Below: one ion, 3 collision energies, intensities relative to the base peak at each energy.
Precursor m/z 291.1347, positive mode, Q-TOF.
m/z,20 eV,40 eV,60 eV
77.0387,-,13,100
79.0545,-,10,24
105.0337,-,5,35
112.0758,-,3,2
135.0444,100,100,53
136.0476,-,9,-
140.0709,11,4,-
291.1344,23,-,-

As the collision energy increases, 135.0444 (C8H7O2+) gives way to 77.0387 (C6H5+) as the dominant ion.
Adduct	[M+H]+
Formula	C15H18N2O4
Name	N-[(1,3-dioxaindan-4-yl)methyl]-1-methyl-2-oxopiperidine-4-carboxamide
Smiles	CN1CCC(C(=O)NCc2cccc3c2OCO3)CC1=O
